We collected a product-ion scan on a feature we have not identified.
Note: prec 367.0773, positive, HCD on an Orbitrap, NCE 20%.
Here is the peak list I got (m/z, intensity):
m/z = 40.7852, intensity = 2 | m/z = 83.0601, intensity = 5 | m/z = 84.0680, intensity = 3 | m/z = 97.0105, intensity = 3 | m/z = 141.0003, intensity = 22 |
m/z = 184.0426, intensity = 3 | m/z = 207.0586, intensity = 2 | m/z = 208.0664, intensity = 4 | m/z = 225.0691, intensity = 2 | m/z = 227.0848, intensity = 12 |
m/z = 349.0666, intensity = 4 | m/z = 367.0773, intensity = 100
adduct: [M+H]+
formula: C16H18N2O4S2
smiles: O=C(O)c1sccc1CN1CCN(S(=O)(=O)c2ccccc2)CC1
